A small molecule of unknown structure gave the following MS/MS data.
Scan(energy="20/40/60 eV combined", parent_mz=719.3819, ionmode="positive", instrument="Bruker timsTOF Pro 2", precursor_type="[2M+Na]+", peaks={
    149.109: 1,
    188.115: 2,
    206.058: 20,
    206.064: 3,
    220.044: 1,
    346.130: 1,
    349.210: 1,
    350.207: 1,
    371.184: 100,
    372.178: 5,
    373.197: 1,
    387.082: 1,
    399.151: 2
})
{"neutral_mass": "348.1950", "precursor_ion": "C42H48N8NaO2+", "fragments": "371.184 C21H24N4NaO+; 206.058 C12H9NNaO+", "formula": "C21H24N4O", "name": "1-(5-benzyl-1H-pyrrole-2-carbonyl)-2-(1-methyl-1H-pyrazol-5-yl)piperidine", "smiles": "Cn1nccc1C1CCCCN1C(=O)c1ccc(Cc2ccccc2)[nH]1"}
